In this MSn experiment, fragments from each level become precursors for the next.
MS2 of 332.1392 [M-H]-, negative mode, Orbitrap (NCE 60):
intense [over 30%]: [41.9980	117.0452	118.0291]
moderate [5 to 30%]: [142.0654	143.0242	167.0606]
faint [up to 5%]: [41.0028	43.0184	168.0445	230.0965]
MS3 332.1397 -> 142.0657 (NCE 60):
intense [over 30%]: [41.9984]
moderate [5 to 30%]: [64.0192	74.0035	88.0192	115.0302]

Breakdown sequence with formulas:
C20H18N3O2- -(C10H10N2O2)-> C10H8N-
1. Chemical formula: C20H19N3O2
2. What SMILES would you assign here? CCOc1ccccc1C=NNC(=O)c1cc2ccccc2nc1C
